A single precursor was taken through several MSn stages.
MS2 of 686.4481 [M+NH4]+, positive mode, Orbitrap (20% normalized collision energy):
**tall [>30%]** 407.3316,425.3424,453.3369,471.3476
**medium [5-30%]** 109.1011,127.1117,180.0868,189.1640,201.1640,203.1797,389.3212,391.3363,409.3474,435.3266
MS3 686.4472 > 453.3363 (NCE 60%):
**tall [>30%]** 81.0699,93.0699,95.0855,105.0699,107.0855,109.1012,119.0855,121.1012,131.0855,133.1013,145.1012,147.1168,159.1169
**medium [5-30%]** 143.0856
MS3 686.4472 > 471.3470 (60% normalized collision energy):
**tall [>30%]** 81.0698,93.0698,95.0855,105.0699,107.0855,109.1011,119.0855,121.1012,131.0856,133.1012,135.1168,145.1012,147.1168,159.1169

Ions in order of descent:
C36H64NO11+ -(C6H19NO8)-> C30H45O3+
C36H64NO11+ -(C6H17NO7)-> C30H47O4+
1. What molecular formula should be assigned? C36H60O11
2. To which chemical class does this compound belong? Prenol lipids / Terpene glycosides
3. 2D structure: CC(CCC(O)C(C)(C)O)C1CCC2(C)C3CCC4C(C)(C(=O)OC5OC(CO)C(O)C(O)C5O)C(O)CC(O)C45CC35CCC12C
